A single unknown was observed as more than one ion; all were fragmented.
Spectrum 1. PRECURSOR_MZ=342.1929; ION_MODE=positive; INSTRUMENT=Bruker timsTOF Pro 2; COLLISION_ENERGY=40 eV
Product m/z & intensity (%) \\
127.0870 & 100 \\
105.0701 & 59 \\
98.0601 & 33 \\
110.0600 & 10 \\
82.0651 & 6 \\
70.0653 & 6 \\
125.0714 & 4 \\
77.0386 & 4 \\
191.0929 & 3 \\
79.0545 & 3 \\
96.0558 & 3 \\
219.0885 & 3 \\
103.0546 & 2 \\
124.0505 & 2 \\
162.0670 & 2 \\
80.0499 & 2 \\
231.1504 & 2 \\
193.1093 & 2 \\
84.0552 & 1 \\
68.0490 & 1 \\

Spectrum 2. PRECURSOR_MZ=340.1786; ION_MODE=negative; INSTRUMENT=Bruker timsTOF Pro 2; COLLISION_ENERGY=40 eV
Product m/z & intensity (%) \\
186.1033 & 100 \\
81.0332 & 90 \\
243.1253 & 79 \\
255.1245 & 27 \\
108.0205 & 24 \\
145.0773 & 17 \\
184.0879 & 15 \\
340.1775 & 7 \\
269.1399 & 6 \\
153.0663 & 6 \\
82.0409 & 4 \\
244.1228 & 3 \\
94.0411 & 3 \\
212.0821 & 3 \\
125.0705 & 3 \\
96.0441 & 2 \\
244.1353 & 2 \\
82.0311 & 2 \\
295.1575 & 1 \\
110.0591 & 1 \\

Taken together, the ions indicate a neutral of 341.1856 from 342.1929 as [M+H]+; 341.1859 from 340.1786 as [M-H]-.
Q: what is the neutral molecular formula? C18H23N5O2
Can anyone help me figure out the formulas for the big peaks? from the [M-H]- precursor, 255.1245 C14H15N4O-; 243.1253 C13H15N4O-; 186.1033 C11H12N3-; 108.0205 C4H2N3O-; 81.0332 C5H5O-
2D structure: Cc1cccc(Cn2[nH]ccc2=NC(=O)CN2CCC(C(N)=O)C2)c1
